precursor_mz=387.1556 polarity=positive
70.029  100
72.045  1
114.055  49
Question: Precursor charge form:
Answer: [M+H]+
Question: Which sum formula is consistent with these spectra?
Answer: C20H22N2O6
Question: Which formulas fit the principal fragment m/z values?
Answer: 114.055 C5H8NO2+, 70.029 C3H4NO+
Question: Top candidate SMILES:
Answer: O=C(Oc1cccc2c(OC(=O)N3CCOCC3)cccc12)N1CCOCC1
Question: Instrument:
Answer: Bruker timsTOF Pro 2
Question: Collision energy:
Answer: 60 eV
Question: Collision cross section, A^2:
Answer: 199.2
